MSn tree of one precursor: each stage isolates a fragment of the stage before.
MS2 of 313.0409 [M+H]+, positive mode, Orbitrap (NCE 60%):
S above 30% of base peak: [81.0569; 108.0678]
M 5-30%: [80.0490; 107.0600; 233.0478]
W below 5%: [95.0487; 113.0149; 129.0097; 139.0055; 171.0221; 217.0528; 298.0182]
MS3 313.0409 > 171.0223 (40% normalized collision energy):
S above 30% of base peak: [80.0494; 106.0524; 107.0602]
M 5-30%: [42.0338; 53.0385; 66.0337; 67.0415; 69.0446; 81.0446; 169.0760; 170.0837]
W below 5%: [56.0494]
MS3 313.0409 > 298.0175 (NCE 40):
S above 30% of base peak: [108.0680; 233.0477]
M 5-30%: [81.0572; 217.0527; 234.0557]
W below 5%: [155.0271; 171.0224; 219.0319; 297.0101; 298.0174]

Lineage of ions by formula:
C13H14ClN2O3S+ -(C7H7ClO)-> C6H7N2O2S+
C13H14ClN2O3S+ -(CH3)-> C12H11ClN2O3S+
Q: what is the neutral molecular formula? C13H13ClN2O3S. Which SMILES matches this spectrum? COc1ccc(Cl)cc1S(=O)(=O)Nc1ccnc(C)c1. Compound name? 5-chloro-2-methoxy-N-(2-methylpyridin-4-yl)benzene-1-sulfonamide.
